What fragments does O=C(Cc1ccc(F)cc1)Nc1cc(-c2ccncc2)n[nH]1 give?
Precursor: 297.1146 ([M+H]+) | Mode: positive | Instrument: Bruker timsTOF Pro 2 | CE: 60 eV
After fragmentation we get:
**over 30%** 79.0427	104.0503	109.0458 [C7H6F+]	131.0610
**5 to 30%** 77.0400	83.0295	89.0393	105.0460	105.0578	106.0658	117.0581
**up to 5%** 160.0762	183.0623
